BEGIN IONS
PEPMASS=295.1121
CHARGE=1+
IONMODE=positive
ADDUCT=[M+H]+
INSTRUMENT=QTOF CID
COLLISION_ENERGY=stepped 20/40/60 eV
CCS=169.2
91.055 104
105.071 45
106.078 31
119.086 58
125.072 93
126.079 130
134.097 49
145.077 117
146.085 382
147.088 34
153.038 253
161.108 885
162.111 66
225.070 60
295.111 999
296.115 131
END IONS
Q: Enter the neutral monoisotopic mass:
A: 294.1038
Q: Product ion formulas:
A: 225.070 C10H13N2O2S+; 153.038 C8H9OS+; 126.079 C6H10N2O+; 125.072 C6H9N2O+; 91.055 C7H7+
Q: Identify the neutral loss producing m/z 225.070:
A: C4H6O
Q: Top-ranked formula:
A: C14H18N2O3S
Q: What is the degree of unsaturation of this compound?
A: 7
Q: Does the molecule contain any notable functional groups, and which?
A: sulfone; benzene ring
Q: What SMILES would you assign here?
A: CCCc1nc(CS(=O)(=O)c2ccc(C)c(C)c2)no1
Q: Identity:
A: 3-[(3,4-dimethylbenzenesulfonyl)methyl]-5-propyl-1,2,4-oxadiazole
